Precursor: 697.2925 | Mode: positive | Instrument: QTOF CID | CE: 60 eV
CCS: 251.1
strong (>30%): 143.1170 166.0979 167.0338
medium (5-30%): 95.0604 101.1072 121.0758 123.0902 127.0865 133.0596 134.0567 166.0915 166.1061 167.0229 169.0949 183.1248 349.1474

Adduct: [2M+H]+. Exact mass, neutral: 348.1420. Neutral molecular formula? C17H21FN4OS. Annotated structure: Cc1[nH]ncc1CCCNC(=O)NC1CCSc2c(F)cccc21.
